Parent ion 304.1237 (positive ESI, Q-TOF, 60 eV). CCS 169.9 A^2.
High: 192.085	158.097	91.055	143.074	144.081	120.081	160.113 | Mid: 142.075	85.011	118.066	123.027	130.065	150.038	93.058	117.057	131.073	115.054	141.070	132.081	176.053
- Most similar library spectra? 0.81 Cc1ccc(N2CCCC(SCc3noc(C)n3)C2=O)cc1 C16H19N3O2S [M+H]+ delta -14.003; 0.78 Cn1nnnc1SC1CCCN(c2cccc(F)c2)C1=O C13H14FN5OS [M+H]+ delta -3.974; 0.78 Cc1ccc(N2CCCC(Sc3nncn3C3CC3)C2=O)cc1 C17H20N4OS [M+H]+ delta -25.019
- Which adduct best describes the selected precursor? [M+H]+
- Formulas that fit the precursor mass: C9H21NO10 (-0.4 ppm), C14H17N5OS (+3.4 ppm), C12H19FN3O3P (+5.3 ppm); 34 CHNOPSFCl formulas within 10 ppm
- Neutral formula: C14H17N5OS
- Annotate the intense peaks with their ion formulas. 192.085 C11H14NS+; 158.097 C11H12N+; 144.081 C10H10N+; 143.074 C10H9N+; 91.055 C7H7+
- Name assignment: 3-[(1-methyl-1H-1,2,3,4-tetrazol-5-yl)sulfanyl]-1-(4-methylphenyl)piperidin-2-one
- Enter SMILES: Cc1ccc(N2CCCC(Sc3nnnn3C)C2=O)cc1
